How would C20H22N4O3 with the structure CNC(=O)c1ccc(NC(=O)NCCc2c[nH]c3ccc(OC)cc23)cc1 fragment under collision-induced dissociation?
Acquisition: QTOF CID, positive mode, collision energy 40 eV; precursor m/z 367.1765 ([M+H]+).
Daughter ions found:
174.092 100
120.045 27
159.069 25
151.087 23
143.074 9
146.024 9
94.065 7
177.066 6
131.074 5
162.093 3
130.065 2
